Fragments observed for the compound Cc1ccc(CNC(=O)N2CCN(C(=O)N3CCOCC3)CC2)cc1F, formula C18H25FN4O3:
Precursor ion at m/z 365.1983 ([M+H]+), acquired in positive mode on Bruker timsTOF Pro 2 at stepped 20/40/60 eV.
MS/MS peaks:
1) 70.0291		116
2) 70.0656		35
3) 71.0607		41
4) 85.0766		46
5) 113.0714		536
6) 114.0554		268
7) 123.0609		176
8) 200.1399		1000
9) 226.1187		23
CCS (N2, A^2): 177.8
